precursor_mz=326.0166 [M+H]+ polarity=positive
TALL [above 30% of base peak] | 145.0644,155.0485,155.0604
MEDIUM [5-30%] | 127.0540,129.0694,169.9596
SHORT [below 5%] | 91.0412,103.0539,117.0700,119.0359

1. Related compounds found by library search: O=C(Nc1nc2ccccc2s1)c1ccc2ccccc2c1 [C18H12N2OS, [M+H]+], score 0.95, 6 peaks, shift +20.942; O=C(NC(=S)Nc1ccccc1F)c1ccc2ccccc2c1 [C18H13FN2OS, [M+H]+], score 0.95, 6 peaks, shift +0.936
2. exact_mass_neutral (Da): 325.0102
3. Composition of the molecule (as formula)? C17H12BrNO
4. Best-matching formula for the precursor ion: C17H13BrNO+
5. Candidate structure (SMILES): O=C(Nc1ccccc1Br)c1cccc2ccccc12
6. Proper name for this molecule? N-(2-bromophenyl)naphthalene-1-carboxamide
7. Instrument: Orbitrap ID-X
8. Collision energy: 60% (normalized)
